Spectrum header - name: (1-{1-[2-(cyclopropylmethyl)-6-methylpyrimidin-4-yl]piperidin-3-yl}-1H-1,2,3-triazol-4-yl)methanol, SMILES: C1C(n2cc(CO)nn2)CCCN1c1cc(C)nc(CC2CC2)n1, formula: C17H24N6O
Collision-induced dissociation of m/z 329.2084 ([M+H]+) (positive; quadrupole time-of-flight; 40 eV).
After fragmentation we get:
{"ms2": [
  {"mz": 120.0813, "intensity": 34},
  {"mz": 135.0825, "intensity": 46},
  {"mz": 160.0871, "intensity": 31, "assignment": "C9H10N3+"},
  {"mz": 161.0969, "intensity": 80},
  {"mz": 162.1061, "intensity": 67},
  {"mz": 164.1185, "intensity": 40, "assignment": "C9H14N3+"},
  {"mz": 174.1030, "intensity": 49, "assignment": "C10H12N3+"},
  {"mz": 176.1186, "intensity": 402, "assignment": "C10H14N3+"},
  {"mz": 187.1139, "intensity": 31},
  {"mz": 188.1186, "intensity": 95, "assignment": "C11H14N3+"},
  {"mz": 189.1267, "intensity": 138},
  {"mz": 190.1338, "intensity": 137, "assignment": "C11H16N3+"},
  {"mz": 202.1343, "intensity": 417, "assignment": "C12H16N3+"},
  {"mz": 216.1498, "intensity": 68, "assignment": "C13H18N3+"},
  {"mz": 230.1655, "intensity": 1000, "assignment": "C14H20N3+"},
  {"mz": 271.1924, "intensity": 37}
]}
